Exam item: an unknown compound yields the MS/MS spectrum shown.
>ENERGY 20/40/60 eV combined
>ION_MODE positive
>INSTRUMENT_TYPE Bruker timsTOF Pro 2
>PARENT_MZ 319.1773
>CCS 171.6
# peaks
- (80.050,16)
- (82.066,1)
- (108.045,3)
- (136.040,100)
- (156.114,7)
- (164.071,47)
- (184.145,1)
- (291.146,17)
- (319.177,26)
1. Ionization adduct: [M+H]+
2. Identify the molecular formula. C16H22N4O3
3. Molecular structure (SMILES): C(=O)(c1c(C)ccnc1OCC)N1CCC2C(C1)NC(=O)N2C
4. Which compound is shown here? (3aR,7aS)-5-(2-ethoxy-4-methylpyridine-3-carbonyl)-1-methyl-octahydro-1H-imidazo[4,5-c]pyridin-2-one
